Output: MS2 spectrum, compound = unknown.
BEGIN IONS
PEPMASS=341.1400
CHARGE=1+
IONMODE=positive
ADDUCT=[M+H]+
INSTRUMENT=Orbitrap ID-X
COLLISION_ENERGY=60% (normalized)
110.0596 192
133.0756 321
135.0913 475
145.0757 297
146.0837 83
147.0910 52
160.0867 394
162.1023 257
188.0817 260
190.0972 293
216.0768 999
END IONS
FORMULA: C18H17FN4O2
SMILES: Cc1ccn2c(=O)c(NC(=O)Nc3ccc(C)c(F)c3)c(C)nc2c1
